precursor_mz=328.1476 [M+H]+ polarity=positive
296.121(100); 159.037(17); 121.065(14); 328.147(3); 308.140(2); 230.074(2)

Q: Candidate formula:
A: C15H19F2N3O3
Q: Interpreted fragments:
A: 296.121 C14H16F2N3O2+; 159.037 C6H5F2N2O+; 121.065 C8H9O+
Q: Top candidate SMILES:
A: COC(=O)C1C2CCC(C2)C1NC(=O)c1cnn(C)c1C(F)F
Q: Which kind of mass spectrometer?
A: Bruker timsTOF Pro 2
Q: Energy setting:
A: 20 eV
Q: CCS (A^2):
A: 171.4
